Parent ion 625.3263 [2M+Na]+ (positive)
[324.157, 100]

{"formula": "C18H23NO3", "instrument": "Bruker timsTOF Pro 2", "collision_energy": "20/40/60 eV combined", "ccs": "262.8"}
